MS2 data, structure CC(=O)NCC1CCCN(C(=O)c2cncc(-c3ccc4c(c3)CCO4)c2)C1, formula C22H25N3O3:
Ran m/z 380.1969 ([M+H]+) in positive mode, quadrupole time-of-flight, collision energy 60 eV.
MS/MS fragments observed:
over 30% at m/z 167.074 [C12H9N+]	168.081 [C12H10N+]	196.076 [C13H10NO+].
5 to 30% at m/z 115.055	141.070	151.055 [C12H7+]	153.059 [C11H7N+]	170.063	224.071 [C14H10NO2+].
up to 5% at m/z 166.066 [C12H8N+].
